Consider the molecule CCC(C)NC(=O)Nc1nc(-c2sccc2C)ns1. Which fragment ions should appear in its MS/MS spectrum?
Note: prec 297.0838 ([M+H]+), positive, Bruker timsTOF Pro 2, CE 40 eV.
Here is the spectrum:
strong (>30%): 198.016 [C7H8N3S2+] 155.995
medium (5-30%): 223.995 [C8H6N3OS2+] 128.983 124.022 123.014 122.007 112.022 97.011 [C5H5S+] 75.002
weak (<5%): 180.990 [C7H5N2S2+] 139.033 114.013
